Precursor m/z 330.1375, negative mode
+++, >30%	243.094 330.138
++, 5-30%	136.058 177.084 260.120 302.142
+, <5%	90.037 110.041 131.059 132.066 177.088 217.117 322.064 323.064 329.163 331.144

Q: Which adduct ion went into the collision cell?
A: [M-H]-
Q: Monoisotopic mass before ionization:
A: 331.1445
Q: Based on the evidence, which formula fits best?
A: C16H18FN5O2
Q: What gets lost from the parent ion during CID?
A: CO (carbon monoxide) to 302.142
Q: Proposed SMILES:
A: CC(=O)NCc1cn(C2CCCN(c3cccc(F)c3)C2=O)nn1
Q: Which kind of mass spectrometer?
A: Bruker timsTOF Pro 2
Q: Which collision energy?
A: 20 eV
Q: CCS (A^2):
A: 184.7
